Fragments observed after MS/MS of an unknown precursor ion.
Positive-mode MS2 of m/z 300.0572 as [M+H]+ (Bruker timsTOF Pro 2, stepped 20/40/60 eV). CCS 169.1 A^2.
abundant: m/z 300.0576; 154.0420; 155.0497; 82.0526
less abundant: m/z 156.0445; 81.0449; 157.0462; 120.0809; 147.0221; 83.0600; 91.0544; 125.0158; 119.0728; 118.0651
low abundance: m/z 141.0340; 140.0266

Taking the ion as [M+H]+, the neutral mass is 300.0572 - 1.0073 = 299.0499 Da.
With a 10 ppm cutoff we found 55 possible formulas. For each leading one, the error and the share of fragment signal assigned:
C12H14ClN3O2S +1.3 ppm, 100%
C7H9ClF3N7O -3.3 ppm, 100%
C8H12F2N3O5P +5.6 ppm, 100%
Equally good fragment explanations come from C12H14ClN3O2S and C7H9ClF3N7O. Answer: C12H14ClN3O2S, with +1.3 ppm error and RDBE 7.
With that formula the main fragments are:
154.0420 C8H9ClN+, loss of C4H6N2O2S
147.0221 C4H7N2O2S+, loss of C8H8ClN
120.0809 C8H10N+, loss of C4H5ClN2O2S
91.0544 C7H7+, loss of C5H8ClN3O2S
83.0600 C4H7N2+, loss of C8H8ClNO2S
82.0526 C4H6N2+, loss of C8H9ClNO2S
81.0449 C4H5N2+, loss of C8H10ClNO2S
For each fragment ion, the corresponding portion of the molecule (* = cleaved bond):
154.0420 *N(C)c1ccc(C)c(Cl)c1
147.0221 *S(=O)(=O)c1cn[nH]c1C
120.0809 *c1cc(N(*)C)ccc1C
91.0544 *c1ccc(C)c(*)c1
What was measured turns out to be S(=O)(=O)(c1cn[nH]c1C)N(C)c1ccc(C)c(Cl)c1, i.e. C12H14ClN3O2S.
